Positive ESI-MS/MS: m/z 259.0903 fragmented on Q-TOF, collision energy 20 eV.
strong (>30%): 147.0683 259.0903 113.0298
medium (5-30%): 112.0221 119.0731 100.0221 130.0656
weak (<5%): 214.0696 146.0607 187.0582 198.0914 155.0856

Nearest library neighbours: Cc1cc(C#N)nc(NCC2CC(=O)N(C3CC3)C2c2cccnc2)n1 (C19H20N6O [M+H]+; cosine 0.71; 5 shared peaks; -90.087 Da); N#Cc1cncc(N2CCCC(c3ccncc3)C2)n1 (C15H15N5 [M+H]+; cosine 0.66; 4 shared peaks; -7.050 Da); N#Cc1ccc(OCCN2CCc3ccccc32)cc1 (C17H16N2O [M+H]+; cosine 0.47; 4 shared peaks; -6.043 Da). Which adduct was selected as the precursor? [M+H]+. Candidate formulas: C9H17F2O4P (-0.9 ppm), C14H14N2OS (+1.3 ppm), C8H16F2N2O3S (-7.5 ppm); 27 CHNOPSFCl formulas within 10 ppm. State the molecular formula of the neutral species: C14H14N2OS. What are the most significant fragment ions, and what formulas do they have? 147.0683 C9H9NO+, 113.0298 C5H7NS+, 112.0221 C5H6NS+. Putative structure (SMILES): Cc1ncsc1CNC(=O)C1Cc2ccccc21.
